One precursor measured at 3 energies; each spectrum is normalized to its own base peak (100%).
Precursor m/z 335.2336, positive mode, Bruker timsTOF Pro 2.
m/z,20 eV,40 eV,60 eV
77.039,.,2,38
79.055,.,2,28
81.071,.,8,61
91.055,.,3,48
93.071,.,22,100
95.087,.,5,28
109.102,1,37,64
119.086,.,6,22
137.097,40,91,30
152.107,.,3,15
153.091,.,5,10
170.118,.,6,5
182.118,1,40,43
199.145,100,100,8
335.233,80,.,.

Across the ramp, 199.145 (C10H19N2O2+) is the base peak at the low end and 93.071 (C7H9+) at the high end.
Question: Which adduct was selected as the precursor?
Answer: [M+H]+
Question: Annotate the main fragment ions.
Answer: 199.145 C10H19N2O2+, 182.118 C10H16NO2+, 153.091 C9H13O2+, 152.107 C9H14NO+, 137.097 C9H13O+, 119.086 C9H11+, 109.102 C8H13+, 95.087 C7H11+
Question: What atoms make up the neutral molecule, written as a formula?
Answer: C19H30N2O3
Question: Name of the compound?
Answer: (2R,3S)-2-{1-[2-(4-methylcyclohexylidene)acetyl]piperidin-4-yl}oxolane-3-carboxamide
Question: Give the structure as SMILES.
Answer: C1CC(C(N)=O)C(C2CCN(C(=O)C=C3CCC(C)CC3)CC2)O1
